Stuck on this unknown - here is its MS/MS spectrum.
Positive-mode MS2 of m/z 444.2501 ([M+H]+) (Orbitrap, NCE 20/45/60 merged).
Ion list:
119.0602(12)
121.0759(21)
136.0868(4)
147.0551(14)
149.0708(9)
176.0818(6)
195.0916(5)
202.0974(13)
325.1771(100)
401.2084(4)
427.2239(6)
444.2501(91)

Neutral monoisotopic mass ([M+H]+): 444.2501 - 1.0073 = 443.2428 Da
Candidates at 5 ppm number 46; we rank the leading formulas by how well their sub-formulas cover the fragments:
C25H29N7O -1.2 ppm, 100%
C22H30FN7O2 -3.8 ppm, 95%
C21H34FN3O6 -0.8 ppm, 91%
C25H29N7O is favoured by the fragmentation data (-1.2 ppm; RDBE 15).
Annotated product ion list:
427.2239 C25H27N6O+, loss of ammonia (H3N)
325.1771 C17H21N6O+, loss of C8H9N
202.0974 C11H12N3O+, loss of C14H18N4
149.0708 C8H9N2O+, loss of C17H21N5
147.0551 C8H7N2O+, loss of C17H23N5
121.0759 C7H9N2+, loss of C18H21N5O
119.0602 C7H7N2+, loss of C18H23N5O
Fragmentation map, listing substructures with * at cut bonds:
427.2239 *CCN(CC(*)c1ccccc1)c1cc(C(=O)N2CCCN(c3ncccn3)CC2)ccn1
202.0974 *c1cc(C(=O)N2CCCN(*)CC2)ccn1
Name: 1-[2-(3-PHENYLPIPERAZIN-1-YL)PYRIDINE-4-CARBONYL]-4-(PYRIMIDIN-2-YL)-1,4-DIAZEPANE; Formula: C25H29N7O; SMILES: c1(C(=O)N2CCCN(c3ncccn3)CC2)ccnc(N2CCNC(c3ccccc3)C2)c1
